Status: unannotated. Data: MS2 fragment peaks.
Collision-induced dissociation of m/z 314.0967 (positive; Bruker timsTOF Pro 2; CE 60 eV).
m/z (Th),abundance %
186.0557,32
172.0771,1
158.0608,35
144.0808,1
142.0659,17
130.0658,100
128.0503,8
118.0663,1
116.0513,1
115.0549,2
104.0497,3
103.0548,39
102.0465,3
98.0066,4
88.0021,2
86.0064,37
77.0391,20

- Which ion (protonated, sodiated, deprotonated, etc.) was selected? [M+H]+
- Candidate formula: C16H15N3O2S
- Suggested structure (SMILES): Cc1cccc2c(O)c(C(=O)N(C)Cc3nccs3)cnc12
- Best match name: 4-hydroxy-N,8-dimethyl-N-[(1,3-thiazol-2-yl)methyl]quinoline-3-carboxamide
